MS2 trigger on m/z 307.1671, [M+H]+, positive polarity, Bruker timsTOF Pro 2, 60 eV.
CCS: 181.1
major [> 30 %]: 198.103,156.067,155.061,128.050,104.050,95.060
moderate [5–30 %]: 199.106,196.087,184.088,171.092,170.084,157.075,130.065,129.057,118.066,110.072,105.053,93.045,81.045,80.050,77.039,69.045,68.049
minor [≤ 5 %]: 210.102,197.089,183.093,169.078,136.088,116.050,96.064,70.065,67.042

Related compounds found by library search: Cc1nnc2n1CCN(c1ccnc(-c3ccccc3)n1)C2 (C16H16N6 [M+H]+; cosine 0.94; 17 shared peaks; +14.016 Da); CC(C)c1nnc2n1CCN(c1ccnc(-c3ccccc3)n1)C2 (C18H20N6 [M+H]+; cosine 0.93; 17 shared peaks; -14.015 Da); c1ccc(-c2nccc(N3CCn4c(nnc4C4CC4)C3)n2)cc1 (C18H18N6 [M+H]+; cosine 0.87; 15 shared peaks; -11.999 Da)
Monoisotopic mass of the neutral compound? 306.1593
Which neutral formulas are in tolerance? C14H27O5P (+0.7 ppm), C17H18N6 (+1.7 ppm), C16H23ClN4 (-4.2 ppm); 24 CHNOPSFCl formulas within 10 ppm
Based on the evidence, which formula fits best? C17H18N6
Write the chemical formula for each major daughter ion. 198.103 C12H12N3+, 196.087 C12H10N3+, 157.075 C10H9N2+, 155.061 C10H7N2+, 110.072 C5H8N3+, 95.060 C5H7N2+, 81.045 C4H5N2+, 77.039 C6H5+
Detected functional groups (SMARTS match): benzene ring, pyrimidine
Output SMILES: CCc1nnc2n1CCN(c1ccnc(-c3ccccc3)n1)C2
